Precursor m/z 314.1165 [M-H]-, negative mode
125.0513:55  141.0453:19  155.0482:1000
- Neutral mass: 315.1232
- From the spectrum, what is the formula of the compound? C17H13N7
- Rings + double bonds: 15
- What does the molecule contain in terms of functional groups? benzene ring; indole; pyrazole; pyrimidine
- Give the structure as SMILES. c1(-c2c[nH]c3ccccc23)nc2nccc(-c3ccnn3C)n2n1
- MS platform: Orbitrap ID-X
- CE: NCE 60%
